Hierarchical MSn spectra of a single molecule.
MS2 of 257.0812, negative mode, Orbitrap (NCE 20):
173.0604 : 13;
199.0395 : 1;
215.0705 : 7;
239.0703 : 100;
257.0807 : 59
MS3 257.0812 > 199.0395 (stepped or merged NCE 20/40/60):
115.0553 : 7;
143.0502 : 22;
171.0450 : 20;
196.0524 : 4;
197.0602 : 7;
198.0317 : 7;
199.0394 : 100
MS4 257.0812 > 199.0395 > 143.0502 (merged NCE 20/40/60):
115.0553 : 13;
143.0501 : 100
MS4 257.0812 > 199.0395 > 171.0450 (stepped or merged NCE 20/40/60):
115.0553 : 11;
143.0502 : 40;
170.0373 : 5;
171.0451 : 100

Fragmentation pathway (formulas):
C15H13O4- -(C3H6O)-> C12H7O3- -(C2O2)-> C10H7O-
C15H13O4- -(C3H6O)-> C12H7O3- -(CO)-> C11H7O2-
1. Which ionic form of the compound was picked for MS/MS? [M-H]-
2. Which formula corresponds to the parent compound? C15H14O4
3. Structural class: Naphthalenes / Naphthols and derivatives
4. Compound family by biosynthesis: Polyketides > Naphthalenes
5. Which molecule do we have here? Beijinchrome D
6. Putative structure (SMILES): CC(=O)c1c(O)cc2cccc3c2c1CC(C)(O)O3
